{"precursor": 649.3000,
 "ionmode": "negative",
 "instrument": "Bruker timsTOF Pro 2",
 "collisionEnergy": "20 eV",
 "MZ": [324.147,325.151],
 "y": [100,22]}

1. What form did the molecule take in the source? [2M-H]-
2. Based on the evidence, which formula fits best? C17H19N5O2
3. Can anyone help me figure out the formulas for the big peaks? 324.147 C17H18N5O2-
